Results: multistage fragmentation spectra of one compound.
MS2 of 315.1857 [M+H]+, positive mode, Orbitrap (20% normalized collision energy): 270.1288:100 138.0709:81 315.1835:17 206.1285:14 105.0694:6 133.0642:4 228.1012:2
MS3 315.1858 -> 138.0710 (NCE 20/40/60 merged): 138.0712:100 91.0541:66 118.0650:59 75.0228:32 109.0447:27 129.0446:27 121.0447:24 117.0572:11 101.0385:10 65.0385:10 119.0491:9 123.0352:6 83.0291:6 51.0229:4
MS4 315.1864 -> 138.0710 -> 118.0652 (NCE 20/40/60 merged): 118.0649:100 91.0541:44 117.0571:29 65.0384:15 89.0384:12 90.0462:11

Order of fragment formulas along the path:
C19H24FN2O+ -(C11H15NO)-> C8H9FN+ -(FH)-> C8H8N+
Which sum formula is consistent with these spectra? C19H23FN2O. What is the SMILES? CN(C)C(CNC(=O)CCc1ccccc1)c1ccc(F)cc1.
